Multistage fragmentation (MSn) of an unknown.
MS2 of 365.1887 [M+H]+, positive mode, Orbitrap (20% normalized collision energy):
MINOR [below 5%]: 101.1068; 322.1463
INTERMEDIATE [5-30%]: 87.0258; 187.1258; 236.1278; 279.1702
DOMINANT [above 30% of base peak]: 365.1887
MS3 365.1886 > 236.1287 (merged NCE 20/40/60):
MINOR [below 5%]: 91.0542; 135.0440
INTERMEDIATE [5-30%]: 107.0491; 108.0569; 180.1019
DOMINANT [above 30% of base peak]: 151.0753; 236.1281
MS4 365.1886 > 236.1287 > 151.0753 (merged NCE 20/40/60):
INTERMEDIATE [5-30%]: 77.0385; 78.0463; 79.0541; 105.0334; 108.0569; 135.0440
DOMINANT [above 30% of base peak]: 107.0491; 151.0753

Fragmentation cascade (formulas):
C19H29N2O3S+ -(C6H11NS)-> C13H18NO3+ -(C4H7NO)-> C9H11O2+
{"formula": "C19H28N2O3S", "smiles": "COc1ccc(CC(=O)N2CCCN(C3CCSC3)CC2)cc1OC"}
